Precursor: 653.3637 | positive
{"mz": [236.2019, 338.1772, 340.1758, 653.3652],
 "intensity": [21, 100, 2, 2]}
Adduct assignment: [2M+Na]+
Determine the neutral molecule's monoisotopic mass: 315.1868
Top-ranked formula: C16H29NO3S
Contained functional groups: amide; sulfone
Translate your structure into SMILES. CC(CS(C)(=O)=O)N(C)C(=O)C1CCCC2CCCCC21
Which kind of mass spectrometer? Bruker timsTOF Pro 2
Which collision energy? stepped 20/40/60 eV
Collision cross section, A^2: 248.4
